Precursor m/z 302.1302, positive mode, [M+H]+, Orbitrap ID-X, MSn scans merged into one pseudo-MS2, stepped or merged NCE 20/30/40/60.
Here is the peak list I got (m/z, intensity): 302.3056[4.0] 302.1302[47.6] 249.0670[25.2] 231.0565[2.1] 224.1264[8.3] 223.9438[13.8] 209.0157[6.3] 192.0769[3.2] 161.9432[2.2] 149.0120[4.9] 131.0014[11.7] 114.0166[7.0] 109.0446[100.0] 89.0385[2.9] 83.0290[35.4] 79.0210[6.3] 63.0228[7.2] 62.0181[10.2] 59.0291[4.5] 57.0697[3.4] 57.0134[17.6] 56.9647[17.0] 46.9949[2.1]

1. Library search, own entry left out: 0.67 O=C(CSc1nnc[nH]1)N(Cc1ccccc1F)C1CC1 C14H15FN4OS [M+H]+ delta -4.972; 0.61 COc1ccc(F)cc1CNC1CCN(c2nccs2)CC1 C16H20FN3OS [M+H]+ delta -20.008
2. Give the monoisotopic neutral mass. 301.1227
3. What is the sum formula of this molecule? C16H16FN3O2
4. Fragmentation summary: 249.0670 C15H9N2O2+, 192.0769 C9H10N3O2+, 109.0446 C7H6F+, 57.0697 C4H9+
5. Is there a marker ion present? 109.0446 = fluorobenzyl, 57.0697 = butyl cation
6. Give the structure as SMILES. O=C(c1ccc(=O)n(Cc2cccc(F)c2)n1)N1CCCC1
